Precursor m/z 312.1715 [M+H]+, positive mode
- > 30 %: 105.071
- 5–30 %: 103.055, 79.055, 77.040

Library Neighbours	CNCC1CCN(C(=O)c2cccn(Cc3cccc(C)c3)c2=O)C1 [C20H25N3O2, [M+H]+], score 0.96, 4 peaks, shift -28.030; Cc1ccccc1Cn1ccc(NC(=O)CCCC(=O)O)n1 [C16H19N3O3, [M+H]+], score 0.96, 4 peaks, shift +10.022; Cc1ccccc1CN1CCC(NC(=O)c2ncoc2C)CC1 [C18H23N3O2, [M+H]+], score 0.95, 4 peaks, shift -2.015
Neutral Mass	311.1634
Formula	C18H21N3O2
Fragments	105.071 C8H9+; 103.055 C8H7+; 79.055 C6H7+; 77.040 C6H5+
Diagnostic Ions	77.040 = phenyl
Smiles	Cc1ccccc1CN1CCN(C(=O)c2cc[nH]c(=O)c2)CC1
Instrument	Bruker timsTOF Pro 2
Collision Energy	40 eV
Ccs	181.6
